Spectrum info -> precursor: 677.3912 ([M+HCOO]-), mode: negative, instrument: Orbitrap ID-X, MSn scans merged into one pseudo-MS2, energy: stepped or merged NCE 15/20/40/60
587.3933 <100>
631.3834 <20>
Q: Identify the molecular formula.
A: C36H56O9
Q: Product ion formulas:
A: 631.3834 C36H55O9-; 587.3933 C35H55O7-
Q: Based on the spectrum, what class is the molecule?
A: Terpene glycosides
Q: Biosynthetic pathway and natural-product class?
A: Terpenoids / Triterpenoids
Q: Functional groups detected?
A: carboxylic acid; alcohol; glycoside
Q: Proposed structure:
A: CC1CCC2(C(=O)O)CCC3(C(=O)O)C(=CCC4C5(C)CCC(OC6OC(C)C(O)C(O)C6O)C(C)(C)C5CCC43C)C2C1C
Q: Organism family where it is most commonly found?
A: Rubiaceae
